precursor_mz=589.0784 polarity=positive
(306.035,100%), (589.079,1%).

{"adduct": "[2M+Na]+", "formula": "C11H13N3O2S2", "instrument": "Bruker timsTOF Pro 2", "collision_energy": "20/40/60 eV combined", "ccs": "227.8"}
